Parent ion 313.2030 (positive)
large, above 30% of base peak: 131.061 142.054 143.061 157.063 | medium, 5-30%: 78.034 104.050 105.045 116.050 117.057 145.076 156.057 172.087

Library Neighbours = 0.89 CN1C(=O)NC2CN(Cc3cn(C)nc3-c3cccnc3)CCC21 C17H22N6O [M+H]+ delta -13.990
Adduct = [M+H]+
Formula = C18H24N4O
Fragments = 143.061 C9H7N2+; 142.054 C9H6N2+; 131.061 C8H7N2+
Smiles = Cn1cc(CN2CCOCC3(CCC3)C2)c(-c2cccnc2)n1
Instrument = Bruker timsTOF Pro 2
Collision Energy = 60 eV
Ccs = 171.3
